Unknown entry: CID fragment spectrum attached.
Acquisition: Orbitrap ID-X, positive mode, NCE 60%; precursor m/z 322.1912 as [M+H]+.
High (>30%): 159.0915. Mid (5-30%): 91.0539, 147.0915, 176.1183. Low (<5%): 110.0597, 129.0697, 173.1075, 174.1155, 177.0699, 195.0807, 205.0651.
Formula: C20H23N3O
Smiles: Cc1cccn2cc(CCNC(=O)CCCc3ccccc3)nc12
